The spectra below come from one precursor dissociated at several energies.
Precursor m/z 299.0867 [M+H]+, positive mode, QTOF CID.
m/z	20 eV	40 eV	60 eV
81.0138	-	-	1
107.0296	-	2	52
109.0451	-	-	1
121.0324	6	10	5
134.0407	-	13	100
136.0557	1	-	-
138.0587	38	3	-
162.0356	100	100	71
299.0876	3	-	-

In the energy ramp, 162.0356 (C9H5FNO+) starts as the base peak and 134.0407 (C8H5FN+) ends as it.
Fragments: 162.0356 C9H5FNO+; 138.0587 C4H12NO2S+; 134.0407 C8H5FN+
Formula: C13H15FN2O3S
Smiles: CS(=O)(=O)CCCNC(=O)c1c[nH]c2ccc(F)cc12
